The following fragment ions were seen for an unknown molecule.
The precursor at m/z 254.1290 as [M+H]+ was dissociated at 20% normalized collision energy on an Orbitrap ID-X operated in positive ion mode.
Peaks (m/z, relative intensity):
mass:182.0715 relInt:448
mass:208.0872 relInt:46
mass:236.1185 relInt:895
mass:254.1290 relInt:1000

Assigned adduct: [M+H]+. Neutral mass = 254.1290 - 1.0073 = 253.1217 Da.
Mass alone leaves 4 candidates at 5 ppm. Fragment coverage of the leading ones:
C7H17ClFN7 -0.3 ppm, 0%
C15H15N3O +0.8 ppm, 100%
C7H19N5O3S +3.4 ppm, 100%
C12H16FN3O2 -3.7 ppm, 68%
Tied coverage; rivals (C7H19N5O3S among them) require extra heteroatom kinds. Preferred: C15H15N3O, +0.8 ppm, RDBE 10.
Candidate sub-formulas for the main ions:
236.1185 C15H14N3+, loss of water (H2O)
208.0872 C13H10N3+, loss of C2H6O
182.0715 C11H8N3+, loss of C4H8O
Conclusion: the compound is c1(N2CCC(O)CC2)nc2ccccc2cc1C#N, formula C15H15N3O.
